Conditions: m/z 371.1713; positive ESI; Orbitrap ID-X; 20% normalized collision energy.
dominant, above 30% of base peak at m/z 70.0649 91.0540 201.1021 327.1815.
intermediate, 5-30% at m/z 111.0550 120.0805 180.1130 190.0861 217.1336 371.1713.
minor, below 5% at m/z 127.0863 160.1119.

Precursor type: [M+H]+. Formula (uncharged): C19H22N4O4. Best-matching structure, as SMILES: Cc1nccc(OC2CCN(C(=O)CNC(=O)OCc3ccccc3)C2)n1.
